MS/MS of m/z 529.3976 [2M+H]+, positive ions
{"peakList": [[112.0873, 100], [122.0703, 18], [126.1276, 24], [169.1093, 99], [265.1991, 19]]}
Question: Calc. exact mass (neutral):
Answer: 264.1950
Question: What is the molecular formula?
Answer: C14H24N4O
Question: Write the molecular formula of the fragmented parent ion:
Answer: C28H49N8O2+
Question: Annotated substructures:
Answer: amide; secondary amine; pyrazole
Question: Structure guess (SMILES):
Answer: Cc1n[nH]c(C)c1NC(=O)CNC1CCCC1(C)C
Question: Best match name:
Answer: N-(3,5-dimethyl-1H-pyrazol-4-yl)-2-[(2,2-dimethylcyclopentyl)amino]acetamide
Question: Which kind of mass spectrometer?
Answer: Bruker timsTOF Pro 2
Question: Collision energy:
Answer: 60 eV
Question: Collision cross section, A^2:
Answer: 243.4
